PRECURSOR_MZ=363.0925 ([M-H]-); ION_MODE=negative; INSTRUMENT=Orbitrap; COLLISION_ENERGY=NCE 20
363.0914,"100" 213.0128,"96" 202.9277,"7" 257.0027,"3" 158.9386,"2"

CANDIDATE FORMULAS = C12H16N10S2 (-0.8 ppm), C16H20ClF3N2S (+2.7 ppm), C16H14F6N2O (-3.4 ppm), C15H22Cl2F4O (+3.8 ppm), C10H22ClFN4O5S (+3.9 ppm); 64 CHNOPSFCl formulas within 5 ppm
FORMULA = C16H14F6N2O
GROUPS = amide, benzene ring, trifluoromethyl
SMILES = O=C(NCCCn1cccc1)c1cc(C(F)(F)F)cc(C(F)(F)F)c1
